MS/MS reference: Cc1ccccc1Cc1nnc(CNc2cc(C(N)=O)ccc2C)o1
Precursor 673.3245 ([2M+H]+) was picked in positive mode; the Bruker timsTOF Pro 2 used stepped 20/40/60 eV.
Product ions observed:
          m/z    Intensität     Zuordnung
=========================================
      86.0601             9
     143.0609             2       C9H7N2+
     144.0449             4       C9H6NO+
     163.0876             5     C9H11N2O+
     171.0560             6     C10H7N2O+
     320.1398           100   C19H18N3O2+
     337.1659            63   C19H21N4O2+
